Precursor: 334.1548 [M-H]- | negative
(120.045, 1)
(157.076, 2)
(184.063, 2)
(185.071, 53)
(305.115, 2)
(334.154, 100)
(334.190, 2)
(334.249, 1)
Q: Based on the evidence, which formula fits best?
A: C20H21N3O2
Q: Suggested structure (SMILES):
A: CCOc1ccc(N2CC(c3nc4ccc(C)cc4[nH]3)CC2=O)cc1
Q: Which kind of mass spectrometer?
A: Orbitrap ID-X
Q: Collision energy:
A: 20% (normalized)
